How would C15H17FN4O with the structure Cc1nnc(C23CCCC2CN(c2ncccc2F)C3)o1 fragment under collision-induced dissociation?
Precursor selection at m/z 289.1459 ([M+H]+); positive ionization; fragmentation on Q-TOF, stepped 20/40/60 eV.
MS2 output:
high (above 30% of base peak): [289.1475]
mid (5-30%): [79.0547 / 81.0704 / 96.0247 / 109.0651 / 125.0512 / 165.1025]
